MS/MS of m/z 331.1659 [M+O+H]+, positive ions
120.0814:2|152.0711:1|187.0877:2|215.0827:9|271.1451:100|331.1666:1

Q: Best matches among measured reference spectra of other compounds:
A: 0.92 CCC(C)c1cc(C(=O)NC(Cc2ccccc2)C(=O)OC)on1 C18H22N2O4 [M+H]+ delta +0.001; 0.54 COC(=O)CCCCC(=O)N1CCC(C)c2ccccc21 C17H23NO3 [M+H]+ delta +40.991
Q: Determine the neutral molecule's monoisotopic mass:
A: 314.1630
Q: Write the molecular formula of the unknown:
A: C18H22N2O3
Q: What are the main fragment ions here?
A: 271.1451 C16H19N2O2+
Q: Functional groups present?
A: amide, phenol, methoxy, tertiary amine, benzene ring
Q: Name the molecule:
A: N-[2-(dimethylamino)-2-(4-methoxyphenyl)ethyl]-2-hydroxybenzamide
Q: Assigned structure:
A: COc1ccc(C(CNC(=O)c2ccccc2O)N(C)C)cc1
Q: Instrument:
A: Bruker timsTOF Pro 2
Q: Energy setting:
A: 20 eV
Q: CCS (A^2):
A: 178.9
